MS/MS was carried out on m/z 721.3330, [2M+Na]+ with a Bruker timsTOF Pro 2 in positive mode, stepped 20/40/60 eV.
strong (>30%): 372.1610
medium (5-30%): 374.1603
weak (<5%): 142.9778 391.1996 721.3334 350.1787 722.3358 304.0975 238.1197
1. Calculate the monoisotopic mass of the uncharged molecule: 349.1712
2. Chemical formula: C19H27NO3S
3. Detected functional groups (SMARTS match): amide; sulfone; benzene ring; piperidine
4. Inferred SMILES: O=C(CCS(=O)(=O)C1CCCC1)N1CCC(c2ccccc2)CC1
